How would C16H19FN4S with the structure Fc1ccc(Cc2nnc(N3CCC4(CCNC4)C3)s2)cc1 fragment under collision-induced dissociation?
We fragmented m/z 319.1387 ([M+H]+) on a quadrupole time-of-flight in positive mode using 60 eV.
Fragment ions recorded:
strong (>30%): 109.0451
medium (5-30%): 110.0967 193.0235 222.0498
weak (<5%): 179.0614 82.0647 96.0810 79.0547 83.0292 135.0488 128.0501 197.0725 80.0493 115.0548 94.0660 81.0705
CCS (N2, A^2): 177.7
